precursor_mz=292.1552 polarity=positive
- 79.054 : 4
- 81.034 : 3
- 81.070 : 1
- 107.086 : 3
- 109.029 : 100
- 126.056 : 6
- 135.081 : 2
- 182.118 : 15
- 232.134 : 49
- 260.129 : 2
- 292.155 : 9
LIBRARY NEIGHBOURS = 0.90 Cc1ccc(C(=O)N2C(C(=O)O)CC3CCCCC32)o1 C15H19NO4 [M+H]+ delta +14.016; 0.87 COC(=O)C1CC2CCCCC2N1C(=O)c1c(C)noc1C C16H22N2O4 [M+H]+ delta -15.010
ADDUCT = [M+H]+
FORMULA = C16H21NO4
PRECURSOR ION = C16H22NO4+
SMILES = COC(=O)C1CC2CCCCC2N1C(=O)c1occc1C
INSTRUMENT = Bruker timsTOF Pro 2
COLLISION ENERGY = stepped 20/40/60 eV
CCS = 164.1
